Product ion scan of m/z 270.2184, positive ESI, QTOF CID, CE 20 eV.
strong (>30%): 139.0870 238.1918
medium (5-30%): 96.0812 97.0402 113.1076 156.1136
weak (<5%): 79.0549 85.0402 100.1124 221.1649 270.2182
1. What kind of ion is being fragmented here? [M+H]+
2. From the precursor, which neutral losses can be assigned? CH4O (methanol) to 238.1918
3. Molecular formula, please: C14H27N3O2
4. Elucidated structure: CCC(CC)(CNC(=O)N1CC2CCC2(N)C1)OC
